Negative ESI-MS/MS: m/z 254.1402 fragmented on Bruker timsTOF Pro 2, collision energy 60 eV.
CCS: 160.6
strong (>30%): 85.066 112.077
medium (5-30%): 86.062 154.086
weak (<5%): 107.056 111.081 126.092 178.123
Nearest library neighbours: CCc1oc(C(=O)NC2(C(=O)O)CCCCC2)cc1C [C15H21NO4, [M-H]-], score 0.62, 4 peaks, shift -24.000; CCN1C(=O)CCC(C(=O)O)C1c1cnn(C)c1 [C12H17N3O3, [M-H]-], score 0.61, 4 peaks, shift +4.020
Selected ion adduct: [M-H]-
Formula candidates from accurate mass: C13H21NO4 (+1.6 ppm), C10H22FNO5 (-2.8 ppm), C11H18FN5O (-8.1 ppm); 8 CHNOPSFCl formulas within 10 ppm
Which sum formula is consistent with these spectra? C13H21NO4
Major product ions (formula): 154.086 C8H12NO2-; 126.092 C7H12NO-; 112.077 C6H10NO-; 86.062 C4H8NO-; 85.066 C5H9O-
Substructure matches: carboxylic acid, amide, alcohol
So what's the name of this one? rac-(1R,5R,6S)-6-(3-hydroxy-2,2-dimethylpropanamido)bicyclo[3.2.0]heptane-3-carboxylic acid
Please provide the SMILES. CC(C)(CO)C(=O)NC1CC2CC(C(=O)O)CC21
